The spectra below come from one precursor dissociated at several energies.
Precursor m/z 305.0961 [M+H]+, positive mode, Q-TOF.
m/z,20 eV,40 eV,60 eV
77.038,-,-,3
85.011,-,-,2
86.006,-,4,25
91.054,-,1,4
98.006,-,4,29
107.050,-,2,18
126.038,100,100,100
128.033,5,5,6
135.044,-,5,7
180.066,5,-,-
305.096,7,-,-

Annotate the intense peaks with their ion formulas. 126.038 C6H8NS+; 107.050 C7H7O+; 86.006 C3H4NS+
Top-ranked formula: C15H16N2O3S
Proposed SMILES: CC(C)(NC(=O)Cc1ccc(C(=O)O)cc1)c1nccs1
Identify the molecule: 4-({[2-(1,3-thiazol-2-yl)propan-2-yl]carbamoyl}methyl)benzoic acid
